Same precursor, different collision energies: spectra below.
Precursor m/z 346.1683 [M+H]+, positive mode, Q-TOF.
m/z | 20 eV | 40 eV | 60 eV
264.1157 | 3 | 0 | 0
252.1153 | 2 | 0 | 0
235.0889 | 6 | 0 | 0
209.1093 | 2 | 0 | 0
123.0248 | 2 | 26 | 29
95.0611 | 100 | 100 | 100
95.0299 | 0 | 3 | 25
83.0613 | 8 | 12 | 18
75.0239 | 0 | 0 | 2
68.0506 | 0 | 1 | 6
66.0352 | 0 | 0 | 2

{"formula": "C17H20FN5O2", "smiles": "Cc1[nH]ncc1CNC(=O)N1CCN(C(=O)c2cccc(F)c2)CC1"}
